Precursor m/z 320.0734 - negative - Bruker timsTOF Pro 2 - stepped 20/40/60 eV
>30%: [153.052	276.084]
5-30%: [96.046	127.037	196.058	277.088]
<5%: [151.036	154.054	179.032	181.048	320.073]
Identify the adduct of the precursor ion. [M-H]-. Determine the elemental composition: C16H13F2NO4. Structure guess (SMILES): O=C(O)c1ccc(CNC(=O)C2CC2c2ccc(F)c(F)c2)o1.
